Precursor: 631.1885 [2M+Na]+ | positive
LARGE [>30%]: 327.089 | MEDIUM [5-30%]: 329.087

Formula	C14H16N4O2S
Instrument	Bruker timsTOF Pro 2
Collision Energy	stepped 20/40/60 eV
Ccs	231.4
